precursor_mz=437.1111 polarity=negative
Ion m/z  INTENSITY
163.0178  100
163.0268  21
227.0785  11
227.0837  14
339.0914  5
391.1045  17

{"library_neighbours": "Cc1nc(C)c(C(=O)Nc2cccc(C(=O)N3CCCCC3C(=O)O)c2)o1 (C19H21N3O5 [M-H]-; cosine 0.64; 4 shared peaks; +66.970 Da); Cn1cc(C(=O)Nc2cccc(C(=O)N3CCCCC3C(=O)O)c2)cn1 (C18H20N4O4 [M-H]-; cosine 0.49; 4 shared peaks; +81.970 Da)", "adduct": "[M+HCOO]-", "candidate_formulas": "C20H16F4N2O2 (-4.8 ppm), C10H22FN4O9P (+5.2 ppm), C17H23Cl2F5 (+8.2 ppm); 168 CHNOPSFCl formulas within 10 ppm", "formula": "C20H16F4N2O2", "precursor_ion": "C21H17F4N2O4-", "groups": "amide; benzene ring; trifluoromethyl; aryl fluoride", "smiles": "Cc1ccc(-c2nc(CCNC(=O)c3ccc(C(F)(F)F)c(F)c3)co2)cc1", "instrument": "Bruker timsTOF Pro 2", "collision_energy": "40 eV"}
